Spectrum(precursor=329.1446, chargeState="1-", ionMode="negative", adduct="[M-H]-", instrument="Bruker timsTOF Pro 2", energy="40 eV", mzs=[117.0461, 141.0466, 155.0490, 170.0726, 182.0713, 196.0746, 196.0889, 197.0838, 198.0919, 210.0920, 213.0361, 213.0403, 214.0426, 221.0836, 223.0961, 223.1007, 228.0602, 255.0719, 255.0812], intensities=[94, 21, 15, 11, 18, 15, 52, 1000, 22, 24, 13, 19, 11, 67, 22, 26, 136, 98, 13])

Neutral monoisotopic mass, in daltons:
330.1514
Can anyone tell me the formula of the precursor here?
C17H21N4OS-
Propose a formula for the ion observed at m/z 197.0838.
C11H9N4-
Proposed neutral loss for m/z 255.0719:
C4H10O
Suggest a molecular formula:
C17H22N4OS
Functional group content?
aniline nitrogen, benzene ring, pyrazole, pyrimidine
Resolved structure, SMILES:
Cc1cc2nc(NCCS(=O)C(C)(C)C)c3ccccc3n2n1
